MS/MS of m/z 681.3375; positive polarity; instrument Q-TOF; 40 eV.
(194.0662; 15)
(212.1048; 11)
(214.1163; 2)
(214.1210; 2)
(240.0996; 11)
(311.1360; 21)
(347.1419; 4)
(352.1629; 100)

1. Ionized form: [2M+Na]+
2. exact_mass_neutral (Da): 329.1739
3. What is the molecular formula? C18H23N3O3
4. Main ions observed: 352.1629 C18H23N3NaO3+, 240.0996 C13H15NNaO2+, 212.1048 C12H15NNaO+
5. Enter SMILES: Cc1noc(C)c1NC(=O)N(CCCO)C1CCc2ccccc21
